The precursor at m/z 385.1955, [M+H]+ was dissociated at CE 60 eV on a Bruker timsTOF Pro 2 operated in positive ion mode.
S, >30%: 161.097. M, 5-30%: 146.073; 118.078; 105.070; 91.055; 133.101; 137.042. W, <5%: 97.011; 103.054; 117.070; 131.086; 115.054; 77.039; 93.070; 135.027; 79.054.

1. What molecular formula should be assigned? C22H28N2O2S
2. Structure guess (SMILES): CC(C)(C)c1ccc(C(=O)NCCC(=O)N2CCCC2c2cccs2)cc1
